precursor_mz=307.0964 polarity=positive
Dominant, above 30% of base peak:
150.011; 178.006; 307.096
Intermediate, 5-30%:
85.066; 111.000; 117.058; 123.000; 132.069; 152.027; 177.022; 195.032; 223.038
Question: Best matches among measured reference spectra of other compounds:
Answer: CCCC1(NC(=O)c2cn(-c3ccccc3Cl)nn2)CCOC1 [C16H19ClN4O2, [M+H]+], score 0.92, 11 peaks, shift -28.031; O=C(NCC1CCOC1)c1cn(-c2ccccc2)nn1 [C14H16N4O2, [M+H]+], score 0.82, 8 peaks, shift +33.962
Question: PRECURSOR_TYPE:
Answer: [M+H]+
Question: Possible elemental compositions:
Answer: C11H15F5O4 (+0.2 ppm), C14H15ClN4O2 (+2.5 ppm), C8H16F2N2O8 (+5.4 ppm), C7H11F5N6O2 (+9.0 ppm); 63 CHNOPSFCl formulas within 10 ppm
Question: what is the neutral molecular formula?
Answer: C14H15ClN4O2
Question: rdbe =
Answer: 9
Question: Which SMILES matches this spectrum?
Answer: CC1(NC(=O)c2cn(-c3ccccc3Cl)nn2)CCOC1
Question: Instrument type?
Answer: Bruker timsTOF Pro 2
Question: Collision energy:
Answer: stepped 20/40/60 eV
Question: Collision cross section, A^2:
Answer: 171.3
